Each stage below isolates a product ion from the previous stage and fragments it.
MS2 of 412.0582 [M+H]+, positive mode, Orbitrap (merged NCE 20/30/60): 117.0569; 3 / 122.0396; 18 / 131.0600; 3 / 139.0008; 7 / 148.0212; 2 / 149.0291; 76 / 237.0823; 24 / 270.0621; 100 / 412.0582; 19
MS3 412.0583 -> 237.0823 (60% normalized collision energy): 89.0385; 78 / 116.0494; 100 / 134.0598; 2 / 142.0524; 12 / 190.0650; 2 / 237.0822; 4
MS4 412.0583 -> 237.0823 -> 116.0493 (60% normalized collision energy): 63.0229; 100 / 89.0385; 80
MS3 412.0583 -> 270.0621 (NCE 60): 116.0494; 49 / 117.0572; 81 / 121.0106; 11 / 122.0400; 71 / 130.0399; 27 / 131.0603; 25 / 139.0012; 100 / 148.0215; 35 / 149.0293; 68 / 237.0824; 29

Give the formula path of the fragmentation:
C20H15FN3O2S2+ -(C5H4NO2S)-> C15H11FN2S+
1. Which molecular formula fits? C20H14FN3O2S2
2. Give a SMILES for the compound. O=S(=O)(Nc1ccccc1-c1csc(-c2ccccc2F)n1)c1cccnc1
